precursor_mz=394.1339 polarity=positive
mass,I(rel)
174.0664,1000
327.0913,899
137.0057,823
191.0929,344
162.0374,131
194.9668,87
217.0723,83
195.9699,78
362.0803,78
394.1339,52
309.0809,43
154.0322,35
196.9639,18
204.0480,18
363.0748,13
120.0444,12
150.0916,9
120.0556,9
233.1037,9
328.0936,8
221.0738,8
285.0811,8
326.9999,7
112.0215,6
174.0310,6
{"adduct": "[M+H]+", "formula": "C20H19N5O2S", "groups": "amide, pyridine, thiophene", "smiles": "O=C(CC(c1ccsc1)n1cccc1)NCCc1nc(-c2ccccn2)no1", "instrument": "Orbitrap ID-X", "collision_energy": "NCE 20%"}
